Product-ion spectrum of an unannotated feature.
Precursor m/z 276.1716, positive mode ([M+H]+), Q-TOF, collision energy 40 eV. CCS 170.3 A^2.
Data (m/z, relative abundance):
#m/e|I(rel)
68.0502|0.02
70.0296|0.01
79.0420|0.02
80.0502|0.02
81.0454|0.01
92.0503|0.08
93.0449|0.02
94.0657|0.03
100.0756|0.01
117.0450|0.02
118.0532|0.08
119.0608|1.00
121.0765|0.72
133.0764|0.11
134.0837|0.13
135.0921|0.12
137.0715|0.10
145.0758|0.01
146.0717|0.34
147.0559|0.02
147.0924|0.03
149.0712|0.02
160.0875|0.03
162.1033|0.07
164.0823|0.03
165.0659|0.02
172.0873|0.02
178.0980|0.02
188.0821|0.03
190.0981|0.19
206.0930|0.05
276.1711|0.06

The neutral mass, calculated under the [M+H]+ assumption, is 276.1716 - 1.0073 = 275.1643 Da.
Entry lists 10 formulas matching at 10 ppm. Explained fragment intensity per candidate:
C15H21N3O2 +3.4 ppm, 95%
C8H18FN9O +9.0 ppm, 52%
C10H19F2N7 -9.7 ppm, 37%
In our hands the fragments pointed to C15H21N3O2: +3.4 ppm, RDBE 7.
Peak-by-peak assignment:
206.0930 C10H12N3O2+, loss of C5H10
190.0981 C10H12N3O+, loss of C5H10O
162.1033 C9H12N3+, loss of C6H10O2
160.0875 C9H10N3+, loss of C6H12O2
146.0717 C8H8N3+, loss of C7H14O2
121.0765 C7H9N2+, loss of C8H13NO2
119.0608 C7H7N2+, loss of C8H15NO2
118.0532 C7H6N2+, loss of C8H16NO2
92.0503 C6H6N+, loss of C9H16N2O2
Bond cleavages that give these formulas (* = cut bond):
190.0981 *CCN(*)C(=O)c1ccnc(C2CC2)n1
121.0765 *c1ccnc(C2CC2)n1
119.0608 *c1ccnc(C2CC2)n1
118.0532 *c1ccnc(C2CC2)n1
The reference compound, CCC1(C)COCCN1C(=O)c1ccnc(C2CC2)n1, has the formula C15H21N3O2.
